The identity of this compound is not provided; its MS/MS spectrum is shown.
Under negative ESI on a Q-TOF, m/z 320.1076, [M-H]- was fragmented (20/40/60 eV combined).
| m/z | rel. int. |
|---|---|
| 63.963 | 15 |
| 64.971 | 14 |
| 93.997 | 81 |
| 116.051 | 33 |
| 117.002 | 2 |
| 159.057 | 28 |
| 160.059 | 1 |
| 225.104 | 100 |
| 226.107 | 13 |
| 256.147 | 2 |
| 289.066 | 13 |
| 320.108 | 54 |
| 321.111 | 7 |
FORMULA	C15H19N3O3S
SMILES	CNS(=O)(=O)CC1CCCN1C(=O)c1cc2ccccc2[nH]1
NAME	1-[1-(1H-indole-2-carbonyl)pyrrolidin-2-yl]-N-methylmethanesulfonamide
